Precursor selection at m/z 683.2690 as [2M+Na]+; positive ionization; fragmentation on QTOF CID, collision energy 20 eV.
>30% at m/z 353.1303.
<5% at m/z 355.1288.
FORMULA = C18H22N2O2S
